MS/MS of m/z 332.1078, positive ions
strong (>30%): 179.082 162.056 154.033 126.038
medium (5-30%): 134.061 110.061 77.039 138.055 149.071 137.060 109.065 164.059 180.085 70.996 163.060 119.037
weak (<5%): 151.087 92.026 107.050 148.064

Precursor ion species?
[M+H]+
Formula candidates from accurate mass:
C14H22NO4PS (-0.6 ppm), C16H17N3O3S (+4.4 ppm), C9H17F3N5O3P (-4.8 ppm), C14H19F2N3S2 (+5.1 ppm); 67 CHNOPSFCl formulas within 10 ppm
Suggest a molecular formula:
C16H17N3O3S
Fragment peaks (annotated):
179.082 C9H11N2O2+, 164.059 C8H8N2O2+, 149.071 C8H9N2O+, 137.060 C8H9O2+, 126.038 C6H8NS+, 109.065 C7H9O+, 107.050 C7H7O+, 77.039 C6H5+
Can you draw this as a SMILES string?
CCc1nc(Cc2nc(COc3ccc(OC)cc3)no2)cs1
Instrument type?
Bruker timsTOF Pro 2
Which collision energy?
20/40/60 eV combined
Collision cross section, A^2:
171.9
